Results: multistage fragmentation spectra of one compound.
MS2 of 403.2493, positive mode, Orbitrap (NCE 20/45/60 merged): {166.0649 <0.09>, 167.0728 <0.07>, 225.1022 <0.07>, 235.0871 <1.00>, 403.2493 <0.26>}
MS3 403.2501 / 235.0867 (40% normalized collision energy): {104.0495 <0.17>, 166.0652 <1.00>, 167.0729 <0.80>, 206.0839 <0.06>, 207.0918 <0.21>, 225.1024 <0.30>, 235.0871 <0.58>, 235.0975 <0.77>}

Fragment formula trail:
C25H31N4O+, minus C10H20N2 gives C15H11N2O+
1. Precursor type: [M+H]+
2. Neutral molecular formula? C25H30N4O
3. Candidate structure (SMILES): Cc1nc2cc(C(=O)N3CCCC(C4CCCNC4)C3)ccc2n1-c1ccccc1
